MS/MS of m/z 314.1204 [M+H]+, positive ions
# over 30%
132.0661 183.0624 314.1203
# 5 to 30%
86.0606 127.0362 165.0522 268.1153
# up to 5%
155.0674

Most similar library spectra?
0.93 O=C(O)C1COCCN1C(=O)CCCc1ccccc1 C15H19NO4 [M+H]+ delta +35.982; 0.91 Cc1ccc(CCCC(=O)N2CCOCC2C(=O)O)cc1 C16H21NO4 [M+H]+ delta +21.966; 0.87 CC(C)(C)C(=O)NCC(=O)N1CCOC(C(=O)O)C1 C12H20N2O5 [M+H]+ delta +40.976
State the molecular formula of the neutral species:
C15H17F2NO4
Parent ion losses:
CH2O2 (formic acid (or H2O + CO)) to 268.1153
Enter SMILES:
c1(CCCC(=O)N2CCOC(C(=O)O)C2)ccc(F)c(F)c1
Instrument:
Bruker timsTOF Pro 2
Energy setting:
20 eV
CCS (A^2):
163.9
